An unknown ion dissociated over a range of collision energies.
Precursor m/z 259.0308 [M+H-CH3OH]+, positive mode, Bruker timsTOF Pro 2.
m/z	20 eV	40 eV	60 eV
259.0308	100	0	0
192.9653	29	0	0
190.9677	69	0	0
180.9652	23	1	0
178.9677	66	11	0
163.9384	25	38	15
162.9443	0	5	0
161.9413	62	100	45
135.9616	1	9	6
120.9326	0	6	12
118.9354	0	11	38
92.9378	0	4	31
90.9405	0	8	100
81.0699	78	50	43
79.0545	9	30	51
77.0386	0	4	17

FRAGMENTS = 190.9677 C5H4ClN2O2S+; 178.9677 C4H4ClN2O2S+; 161.9413 C4HClNO2S+; 118.9354 C3ClOS+; 81.0699 C6H9+; 79.0545 C6H7+; 77.0386 C6H5+
FORMULA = C11H15ClN2O3S
SMILES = COC1(CNC(=O)c2snc(O)c2Cl)CCCC1
